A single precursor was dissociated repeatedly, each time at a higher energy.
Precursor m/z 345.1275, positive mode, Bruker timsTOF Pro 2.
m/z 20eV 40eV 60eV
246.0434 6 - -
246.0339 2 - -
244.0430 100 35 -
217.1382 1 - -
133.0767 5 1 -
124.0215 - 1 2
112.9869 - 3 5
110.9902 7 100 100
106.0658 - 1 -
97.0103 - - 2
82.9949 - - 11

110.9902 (C5H3OS+) becomes the base peak at high energy, while 244.0430 (C13H10NO2S+) holds that role at low energy.
What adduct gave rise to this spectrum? [M+H]+. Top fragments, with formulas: 244.0430 C13H10NO2S+; 110.9902 C5H3OS+; 82.9949 C4H3S+. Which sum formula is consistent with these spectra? C18H20N2O3S. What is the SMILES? CN(C(=O)c1cccs1)c1ccccc1C(=O)NC1CCOCC1.
